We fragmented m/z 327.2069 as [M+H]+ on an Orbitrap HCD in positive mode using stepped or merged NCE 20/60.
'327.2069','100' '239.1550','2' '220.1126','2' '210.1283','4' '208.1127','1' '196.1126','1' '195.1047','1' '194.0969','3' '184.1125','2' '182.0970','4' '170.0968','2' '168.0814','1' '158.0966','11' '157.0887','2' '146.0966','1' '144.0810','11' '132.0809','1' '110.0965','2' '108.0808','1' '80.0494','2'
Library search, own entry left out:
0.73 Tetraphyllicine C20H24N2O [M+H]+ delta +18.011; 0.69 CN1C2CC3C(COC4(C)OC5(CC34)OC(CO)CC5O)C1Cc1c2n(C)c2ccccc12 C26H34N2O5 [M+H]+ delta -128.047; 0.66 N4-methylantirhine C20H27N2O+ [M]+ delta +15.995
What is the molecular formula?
C20H26N2O2
Parent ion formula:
C20H27N2O2+
What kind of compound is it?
Alkaloids and derivatives > Ajmaline-sarpagine alkaloids
SMILES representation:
CCC1C2CC3C4N(C)c5ccccc5C45CC(C2C5O)N3C1O
Substance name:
Aritmina
Give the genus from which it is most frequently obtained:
Rauvolfia
